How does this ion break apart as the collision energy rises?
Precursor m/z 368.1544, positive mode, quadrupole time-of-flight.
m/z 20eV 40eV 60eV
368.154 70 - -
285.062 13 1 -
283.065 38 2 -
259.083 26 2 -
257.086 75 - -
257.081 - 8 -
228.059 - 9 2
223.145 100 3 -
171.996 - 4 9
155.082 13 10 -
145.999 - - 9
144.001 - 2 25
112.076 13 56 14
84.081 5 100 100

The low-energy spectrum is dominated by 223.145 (C12H19N2O2+), the high-energy spectrum by 84.081 (C5H10N+).
Question: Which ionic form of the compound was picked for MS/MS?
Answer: [M+H]+
Question: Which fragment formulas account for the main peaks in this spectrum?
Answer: 283.065 C13H13ClFN2O2+; 257.086 C12H15ClFN2O+; 223.145 C12H19N2O2+; 155.082 C7H11N2O2+; 144.001 C6H4ClFN+; 112.076 C6H10NO+; 84.081 C5H10N+
Question: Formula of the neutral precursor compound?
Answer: C18H23ClFN3O2
Question: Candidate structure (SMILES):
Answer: O=C(Nc1ccc(F)c(Cl)c1)C1CCCN(C(=O)NC2CCCC2)C1
